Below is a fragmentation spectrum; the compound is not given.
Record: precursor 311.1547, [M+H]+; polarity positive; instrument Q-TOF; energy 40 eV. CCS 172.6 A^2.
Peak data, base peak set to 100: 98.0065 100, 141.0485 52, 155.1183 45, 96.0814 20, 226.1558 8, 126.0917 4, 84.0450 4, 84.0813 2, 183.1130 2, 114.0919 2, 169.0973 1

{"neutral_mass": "310.1463", "precursor_ion": "C14H23N4O2S+", "fragments": "226.1558 C11H20N3O2+, 155.1183 C8H15N2O+, 141.0485 C6H9N2S+, 126.0917 C7H12NO+, 98.0065 C4H4NS+, 96.0814 C6H10N+, 84.0450 C4H6NO+", "formula": "C14H22N4O2S", "rdbe": "6", "groups": "amide; tertiary amine; piperidine; thiazole", "smiles": "O=C(CN(C)Cc1nccs1)N1CCCC(NC(C)=O)C1"}
